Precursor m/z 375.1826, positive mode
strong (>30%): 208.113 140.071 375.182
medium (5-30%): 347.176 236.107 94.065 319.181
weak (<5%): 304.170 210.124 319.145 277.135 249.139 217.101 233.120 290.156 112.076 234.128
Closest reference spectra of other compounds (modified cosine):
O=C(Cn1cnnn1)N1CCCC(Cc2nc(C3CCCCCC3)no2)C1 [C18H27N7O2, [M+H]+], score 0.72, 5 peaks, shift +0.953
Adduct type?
[M+H]+
Exact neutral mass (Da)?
374.1743
Formula:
C22H22N4O2
Write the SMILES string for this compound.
O=C(c1cn(C2CCOC2)nn1)N1CCc2ccc(-c3ccccc3)cc2C1
Instrument:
Bruker timsTOF Pro 2
Energy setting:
20 eV
Collision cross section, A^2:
194.9
